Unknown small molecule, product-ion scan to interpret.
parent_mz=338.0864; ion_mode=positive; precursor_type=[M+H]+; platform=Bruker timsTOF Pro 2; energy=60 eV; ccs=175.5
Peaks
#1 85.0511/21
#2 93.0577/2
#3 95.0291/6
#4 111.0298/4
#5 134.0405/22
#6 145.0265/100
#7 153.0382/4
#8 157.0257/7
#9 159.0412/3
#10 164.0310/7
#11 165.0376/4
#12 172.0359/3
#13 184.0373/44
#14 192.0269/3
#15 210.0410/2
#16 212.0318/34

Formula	C14H10F3N5O2
Smiles	Cc1onc(-c2ccc(C(F)(F)F)cc2)c1C(=O)Nc1nnc[nH]1
